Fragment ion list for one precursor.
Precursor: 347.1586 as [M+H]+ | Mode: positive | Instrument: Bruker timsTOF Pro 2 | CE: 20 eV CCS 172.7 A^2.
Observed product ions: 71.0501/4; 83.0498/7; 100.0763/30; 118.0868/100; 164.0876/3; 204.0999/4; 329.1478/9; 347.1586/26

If [M+H]+ is correct, the neutral compound is 347.1586 - 1.0073 = 346.1513 Da.
For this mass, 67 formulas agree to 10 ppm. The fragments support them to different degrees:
C16H21F3N2O3 +2.6 ppm, 100%
C14H18N8O3 +3.3 ppm, 98%
C16H24F2N2O2S -3.8 ppm, 100%
C18H22N2O5 -4.5 ppm, 98%
C14H26N4O2S2 +4.6 ppm, 100%
Both C16H21F3N2O3 and C14H26N4O2S2 annotate the same product ions, yet the formula is C16H21F3N2O3 (+2.6 ppm, RDBE 6).
Candidate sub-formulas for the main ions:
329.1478 C16H20F3N2O2+, loss of water (H2O)
204.0999 C10H13F3N+, loss of C6H9NO3
118.0868 C5H12NO2+, loss of C11H10F3NO
100.0763 C5H10NO+, loss of C11H12F3NO2
83.0498 C5H7O+, loss of C11H15F3N2O2
The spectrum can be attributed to 3-[(3-hydroxyoxolan-3-yl)methyl]-1-{1-[2-(trifluoromethyl)phenyl]propan-2-yl}urea, C16H21F3N2O3, CC(Cc1ccccc1C(F)(F)F)NC(=O)NCC1(O)CCOC1.
Why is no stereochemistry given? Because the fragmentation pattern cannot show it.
